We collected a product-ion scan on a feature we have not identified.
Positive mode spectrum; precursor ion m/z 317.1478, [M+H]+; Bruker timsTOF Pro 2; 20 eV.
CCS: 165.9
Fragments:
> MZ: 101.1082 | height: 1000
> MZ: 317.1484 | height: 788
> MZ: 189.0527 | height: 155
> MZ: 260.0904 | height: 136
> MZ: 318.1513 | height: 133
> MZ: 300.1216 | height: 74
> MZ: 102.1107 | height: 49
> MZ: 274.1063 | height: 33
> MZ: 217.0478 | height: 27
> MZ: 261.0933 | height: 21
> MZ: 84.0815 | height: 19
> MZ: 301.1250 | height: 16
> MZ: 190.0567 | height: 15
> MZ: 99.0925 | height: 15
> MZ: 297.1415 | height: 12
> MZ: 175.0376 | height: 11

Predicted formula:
C15H19F3N2O2
Annotation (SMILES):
CC1CNCCN1C(=O)CCc1ccccc1OC(F)(F)F
